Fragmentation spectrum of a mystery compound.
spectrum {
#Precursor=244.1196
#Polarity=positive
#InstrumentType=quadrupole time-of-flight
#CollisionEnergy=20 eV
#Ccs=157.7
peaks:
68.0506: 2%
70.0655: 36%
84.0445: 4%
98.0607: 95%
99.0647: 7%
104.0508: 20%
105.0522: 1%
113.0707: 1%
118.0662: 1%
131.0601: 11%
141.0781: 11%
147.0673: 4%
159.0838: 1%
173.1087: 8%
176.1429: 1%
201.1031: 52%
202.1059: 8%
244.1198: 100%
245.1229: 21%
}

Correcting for [M+H]+, the parent compound comes out at 244.1196 - 1.0073 = 243.1123 Da.
The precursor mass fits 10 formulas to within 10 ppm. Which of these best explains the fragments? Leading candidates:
C12H13N5O +1.3 ppm, 86%
C9H14FN5O2 -3.4 ppm, 81%
C10H18N3O2P -5.5 ppm, 83%
C7H13F4N5 +6.6 ppm, 78%
C11H17NO5 +6.8 ppm, 76%
The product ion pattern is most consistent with C12H13N5O (mass error +1.3 ppm, RDBE 9).
Identify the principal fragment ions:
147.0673 C7H7N4+, loss of C5H7NO
98.0607 C5H8NO+, loss of C7H6N4
84.0445 C4H6NO+, loss of C8H8N4
70.0655 C4H8N+, loss of C8H6N4O
Structural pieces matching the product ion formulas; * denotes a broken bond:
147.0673 *n1nnc(-c2ccccc2)n1
98.0607 *CC(=O)NC1CC1
84.0445 *C(=O)NC1CC1
Annotation: O=C(Cn1nnc(-c2ccccc2)n1)NC1CC1, C12H13N5O
